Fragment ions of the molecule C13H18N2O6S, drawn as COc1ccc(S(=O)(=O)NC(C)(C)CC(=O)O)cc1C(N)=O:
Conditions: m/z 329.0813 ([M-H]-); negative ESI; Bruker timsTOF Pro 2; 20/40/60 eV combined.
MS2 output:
- >30%: 186.024; 229.029; 329.082
- 5-30%: 107.038; 156.012; 171.000; 269.061
- <5%: 79.982
CCS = 166.7
